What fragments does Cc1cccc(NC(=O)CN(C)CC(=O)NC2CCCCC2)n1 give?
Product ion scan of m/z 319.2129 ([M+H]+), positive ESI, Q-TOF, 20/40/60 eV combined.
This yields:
tall (>30%): [319.2130 [C17H27N4O2+] 183.1496 [C10H19N2O+] 149.0716 [C8H9N2O+] 121.0769 [C7H9N2+] 112.1128 [C7H14N+]]
medium (5-30%): [192.1135 [C10H14N3O+] 92.0500 [C6H6N+]]
